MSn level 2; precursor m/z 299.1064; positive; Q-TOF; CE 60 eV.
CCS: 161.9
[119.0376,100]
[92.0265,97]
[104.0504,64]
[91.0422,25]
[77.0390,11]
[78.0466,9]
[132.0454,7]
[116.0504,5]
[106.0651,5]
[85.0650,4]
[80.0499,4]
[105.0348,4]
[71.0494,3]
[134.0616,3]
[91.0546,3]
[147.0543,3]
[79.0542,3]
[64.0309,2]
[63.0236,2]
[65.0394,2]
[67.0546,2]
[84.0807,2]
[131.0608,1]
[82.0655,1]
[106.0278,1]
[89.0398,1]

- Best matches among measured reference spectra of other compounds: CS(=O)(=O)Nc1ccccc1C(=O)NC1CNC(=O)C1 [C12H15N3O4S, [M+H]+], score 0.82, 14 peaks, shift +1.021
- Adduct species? [M+H]+
- Formula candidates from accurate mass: C13H18N2O4S (+1.3 ppm), C8H13F3N6O3 (-3.4 ppm), C18H15FO3 (-4.7 ppm); 46 CHNOPSFCl formulas within 10 ppm
- Determine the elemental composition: C13H18N2O4S
- Exercise: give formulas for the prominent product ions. 119.0376 C7H5NO+; 104.0504 C7H6N+; 92.0265 C6H4O+
- Any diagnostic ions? 105.0348 = benzoyl, 77.0390 = phenyl
- Give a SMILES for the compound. CS(=O)(=O)Nc1ccccc1C(=O)NCC1CCCO1
- Name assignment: 2-methanesulfonamido-N-[(oxolan-2-yl)methyl]benzamide
